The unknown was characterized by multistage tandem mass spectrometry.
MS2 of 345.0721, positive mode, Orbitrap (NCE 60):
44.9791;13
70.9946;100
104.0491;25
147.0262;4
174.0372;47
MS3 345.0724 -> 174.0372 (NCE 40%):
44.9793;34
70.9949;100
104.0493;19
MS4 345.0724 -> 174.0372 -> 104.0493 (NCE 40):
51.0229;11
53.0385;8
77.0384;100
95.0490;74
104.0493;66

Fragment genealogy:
C17H17N2O2S2+ -(C7H9NO2S)-> C10H8NS+
- Which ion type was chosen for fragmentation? [M+H]+
- Give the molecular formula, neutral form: C17H16N2O2S2
- What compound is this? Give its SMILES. Cc1ccc(S(=O)(=O)NCc2csc(-c3ccccc3)n2)cc1
